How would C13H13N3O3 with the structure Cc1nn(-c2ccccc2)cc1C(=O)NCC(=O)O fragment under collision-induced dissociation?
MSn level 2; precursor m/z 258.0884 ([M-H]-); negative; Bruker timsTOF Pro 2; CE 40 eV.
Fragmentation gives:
> 92.0498:0.04
> 116.0500:1.00
> 117.0445:0.03
> 131.0618:0.02
> 141.0454:0.12 "C9H5N2-"
> 144.0447:0.03
> 157.0770:0.41 "C10H9N2-"
> 173.0722:0.09 "C10H9N2O-"
Collision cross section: 169.5
